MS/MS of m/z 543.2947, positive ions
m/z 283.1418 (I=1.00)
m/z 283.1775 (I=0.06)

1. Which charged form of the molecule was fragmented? [2M+Na]+
2. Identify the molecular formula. C15H20N2O2
3. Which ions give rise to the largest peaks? 283.1418 C15H20N2NaO2+
4. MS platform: Bruker timsTOF Pro 2
5. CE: 20 eV
6. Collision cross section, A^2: 233.4
